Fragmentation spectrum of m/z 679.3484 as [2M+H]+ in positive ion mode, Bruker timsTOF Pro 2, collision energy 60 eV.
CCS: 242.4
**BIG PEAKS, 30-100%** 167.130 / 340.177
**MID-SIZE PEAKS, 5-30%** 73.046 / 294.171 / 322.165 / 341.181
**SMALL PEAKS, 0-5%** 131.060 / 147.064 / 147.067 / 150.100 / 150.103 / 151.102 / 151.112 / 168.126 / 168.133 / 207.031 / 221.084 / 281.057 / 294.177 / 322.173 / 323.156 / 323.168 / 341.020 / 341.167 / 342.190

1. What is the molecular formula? C18H21N5O2
2. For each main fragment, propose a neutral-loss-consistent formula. 340.177 C18H22N5O2+, 322.165 C18H20N5O+, 294.171 C17H20N5+, 207.031 C11H3N4O+, 167.130 C8H15N4+, 150.103 C8H12N3+, 147.067 C7H7N4+
3. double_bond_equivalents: 11
4. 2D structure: O=C1CC(C(=O)NCc2nnc3n2CCCCC3)c2ccccc2N1
